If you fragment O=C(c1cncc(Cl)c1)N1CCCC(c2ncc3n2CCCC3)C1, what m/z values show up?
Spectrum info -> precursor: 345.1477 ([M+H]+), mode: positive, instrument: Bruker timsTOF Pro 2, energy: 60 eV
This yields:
strong (>30%): 111.995 139.990 161.108
medium (5-30%): 147.092 135.092 175.123 149.107 189.139 76.019 133.076 173.108 121.076 136.099 132.068 95.061 146.084
weak (<5%): 107.061 159.092 174.115 134.084
